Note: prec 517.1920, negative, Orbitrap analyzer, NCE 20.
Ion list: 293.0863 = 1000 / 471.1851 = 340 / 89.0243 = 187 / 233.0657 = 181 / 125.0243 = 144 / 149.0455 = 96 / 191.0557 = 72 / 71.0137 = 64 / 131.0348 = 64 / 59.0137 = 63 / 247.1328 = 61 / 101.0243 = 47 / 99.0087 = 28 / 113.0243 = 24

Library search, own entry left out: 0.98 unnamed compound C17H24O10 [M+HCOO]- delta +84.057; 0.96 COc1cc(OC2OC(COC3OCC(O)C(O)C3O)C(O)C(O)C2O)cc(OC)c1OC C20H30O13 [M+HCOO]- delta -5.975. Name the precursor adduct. [M+HCOO]-. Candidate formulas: C17H37N4O5PS2 (-1.1 ppm), C22H32O11 (-1.4 ppm), C17H34F5N2O3PS (-2.1 ppm); 124 CHNOPSFCl formulas within 5 ppm. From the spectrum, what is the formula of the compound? C22H32O11. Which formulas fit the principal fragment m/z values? 471.1851 C22H31O11-; 293.0863 C11H17O9-; 233.0657 C9H13O7-; 125.0243 C6H5O3-; 89.0243 C3H5O3-. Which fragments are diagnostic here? 59.0137 = acetate or sugar cross-ring ion. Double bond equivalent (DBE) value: 7. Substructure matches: phenol; alcohol; glycoside; benzene ring; prenyl. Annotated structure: CC(C)=CCc1cc(OC2OC(COC3OCC(O)(CO)C3O)C(O)C(O)C2O)ccc1O.
